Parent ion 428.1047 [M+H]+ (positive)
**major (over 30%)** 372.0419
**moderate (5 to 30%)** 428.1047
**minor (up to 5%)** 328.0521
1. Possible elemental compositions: C18H20Cl2FN5O2 (-0.9 ppm), C22H16F3N3OS (+1.9 ppm), C13H22N3O11P (-4.1 ppm); 128 CHNOPSFCl formulas within 5 ppm
2. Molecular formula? C18H20Cl2FN5O2
3. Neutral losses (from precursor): C5H8O2 (a Boc group, as isobutene + CO2) to 328.0521
4. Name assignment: TERT-BUTYL 3-(2,7-DICHLORO-8-FLUOROPYRIDO[4,3-D]PYRIMIDIN-4-YL)-3,8-DIAZABICYCLO[3.2.1]OCTANE-8-CARBOXYLATE
5. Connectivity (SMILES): CC(C)(C)OC(=O)N1C2CCC1CN(c1nc(Cl)nc3c(F)c(Cl)ncc13)C2
6. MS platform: Orbitrap ID-X
7. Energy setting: NCE 20
